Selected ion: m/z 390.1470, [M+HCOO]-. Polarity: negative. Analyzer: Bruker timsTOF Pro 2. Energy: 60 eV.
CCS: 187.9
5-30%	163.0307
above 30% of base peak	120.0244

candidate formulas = C18H20FN3O3 (-0.2 ppm), C10H22ClF2N7O2 (-1.0 ppm), C13H23N5O4S (+5.0 ppm), C18H23N3O2S (-6.7 ppm), C9H25FN7O2PS (-7.0 ppm); 59 CHNOPSFCl formulas within 10 ppm
formula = C18H20FN3O3
precursor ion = C19H21FN3O5-
fragments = 120.0244 C7H3FN-
groups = amide; nitrile; benzene ring; piperidine; aryl fluoride
smiles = N#Cc1c(F)cccc1C(=O)N1CCC(C2OCCC2C(N)=O)CC1
name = (2R,3S)-2-[1-(2-cyano-3-fluorobenzoyl)piperidin-4-yl]oxolane-3-carboxamide
